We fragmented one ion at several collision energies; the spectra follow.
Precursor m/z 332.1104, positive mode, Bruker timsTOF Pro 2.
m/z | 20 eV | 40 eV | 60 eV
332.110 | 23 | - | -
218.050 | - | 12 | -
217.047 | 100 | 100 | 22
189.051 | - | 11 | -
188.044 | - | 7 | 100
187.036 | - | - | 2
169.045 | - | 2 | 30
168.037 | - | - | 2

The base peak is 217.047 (C13H7F2O+) when the collision energy is low and 188.044 (C12H6F2+) when it is high.
ADDUCT	[M+H]+
FRAGMENTS	217.047 C13H7F2O+, 189.051 C12H7F2+, 188.044 C12H6F2+, 169.045 C12H6F+
FORMULA	C18H15F2NO3
SMILES	O=C(O)C1CCN(C(=O)c2ccc(-c3ccc(F)cc3)cc2F)C1
